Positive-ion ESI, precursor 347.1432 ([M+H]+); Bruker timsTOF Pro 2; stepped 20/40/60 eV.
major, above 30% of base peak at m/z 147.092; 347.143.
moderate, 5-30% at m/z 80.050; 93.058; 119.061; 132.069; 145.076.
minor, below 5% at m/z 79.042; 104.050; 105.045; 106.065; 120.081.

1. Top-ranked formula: C18H22N2O3S
2. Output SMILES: CCOc1ccc(S(=O)(=O)N2CCCC2c2ccncc2)cc1C
